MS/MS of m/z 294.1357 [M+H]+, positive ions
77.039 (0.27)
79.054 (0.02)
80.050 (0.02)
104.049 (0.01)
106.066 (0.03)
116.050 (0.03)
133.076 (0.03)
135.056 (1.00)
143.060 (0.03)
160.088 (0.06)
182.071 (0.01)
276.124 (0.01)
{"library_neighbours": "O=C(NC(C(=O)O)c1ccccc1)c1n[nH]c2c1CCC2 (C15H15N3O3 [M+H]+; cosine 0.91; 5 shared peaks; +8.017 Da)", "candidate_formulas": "C16H15N5O (+2.6 ppm), C11H21FN3O3P (-6.9 ppm), C15H19NO5 (+7.2 ppm); 23 CHNOPSFCl formulas within 10 ppm", "formula": "C16H15N5O", "fragments": "160.088 C9H10N3+; 135.056 C7H7N2O+; 77.039 C6H5+", "diagnostic_ions": "77.039 = phenyl", "name": "5-cyclopropyl-N-(1-phenyl-1H-pyrazol-4-yl)-1H-pyrazole-3-carboxamide", "smiles": "O=C(Nc1cnn(-c2ccccc2)c1)c1cc(C2CC2)[nH]n1", "instrument": "Bruker timsTOF Pro 2", "collision_energy": "40 eV", "ccs": "176.8"}
